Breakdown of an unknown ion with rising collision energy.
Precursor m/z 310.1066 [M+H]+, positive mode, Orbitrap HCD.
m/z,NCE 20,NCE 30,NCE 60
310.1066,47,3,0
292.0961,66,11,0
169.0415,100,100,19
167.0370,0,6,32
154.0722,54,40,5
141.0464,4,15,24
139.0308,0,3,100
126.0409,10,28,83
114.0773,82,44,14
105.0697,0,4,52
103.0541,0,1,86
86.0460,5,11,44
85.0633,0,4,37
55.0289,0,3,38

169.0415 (C9H10ClO+) rules the low-energy spectrum, and 139.0308 (C8H8Cl+) rules the high-energy one.
Give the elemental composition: C13H16ClN5O2. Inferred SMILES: CCn1nnc(NC(=O)COc2cc(C)c(Cl)c(C)c2)n1.
